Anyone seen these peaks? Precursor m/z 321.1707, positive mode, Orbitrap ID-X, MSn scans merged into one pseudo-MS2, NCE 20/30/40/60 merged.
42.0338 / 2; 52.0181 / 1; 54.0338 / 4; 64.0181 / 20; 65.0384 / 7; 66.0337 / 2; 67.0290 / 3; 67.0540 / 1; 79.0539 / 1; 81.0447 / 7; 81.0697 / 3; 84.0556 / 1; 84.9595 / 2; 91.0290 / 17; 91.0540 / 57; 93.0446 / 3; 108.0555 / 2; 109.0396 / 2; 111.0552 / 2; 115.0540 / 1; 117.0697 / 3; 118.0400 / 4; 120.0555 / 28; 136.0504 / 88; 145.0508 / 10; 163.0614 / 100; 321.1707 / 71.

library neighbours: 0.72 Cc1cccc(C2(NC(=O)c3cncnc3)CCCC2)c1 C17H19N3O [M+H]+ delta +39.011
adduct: [M+H]+
neutral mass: 320.1637
formula: C19H20N4O
fragments: 163.0614 C7H7N4O+, 145.0508 C7H5N4+, 120.0555 C6H6N3+, 118.0400 C6H4N3+, 117.0697 C9H9+, 91.0540 C7H7+, 81.0697 C6H9+, 65.0384 C5H5+
diagnostic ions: 91.0540 = benzyl/tropylium
groups: amide; benzene ring; imidazole
smiles: c1cnc(C(=O)NCC2(Cc3ccccc3)CCC2)c2nccn12
